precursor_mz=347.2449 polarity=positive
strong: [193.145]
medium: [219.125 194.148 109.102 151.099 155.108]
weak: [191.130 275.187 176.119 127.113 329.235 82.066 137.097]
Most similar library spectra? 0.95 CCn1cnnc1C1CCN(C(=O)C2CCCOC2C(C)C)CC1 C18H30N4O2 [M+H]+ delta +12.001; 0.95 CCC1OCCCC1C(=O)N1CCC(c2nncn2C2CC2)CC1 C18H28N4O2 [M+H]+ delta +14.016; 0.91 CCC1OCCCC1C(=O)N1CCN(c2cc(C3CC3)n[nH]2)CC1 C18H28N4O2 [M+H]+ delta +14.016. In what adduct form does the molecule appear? [M+H]+. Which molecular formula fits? C19H30N4O2. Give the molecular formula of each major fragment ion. 219.125 C11H15N4O+, 193.145 C10H17N4+, 109.102 C8H13+. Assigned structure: CC(C)C1OCCCC1C(=O)N1CCC(c2nncn2C2CC2)CC1. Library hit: 4-(4-cyclopropyl-4H-1,2,4-triazol-3-yl)-1-[2-(propan-2-yl)oxane-3-carbonyl]piperidine. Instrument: Bruker timsTOF Pro 2. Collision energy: 40 eV. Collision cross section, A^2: 182.1.
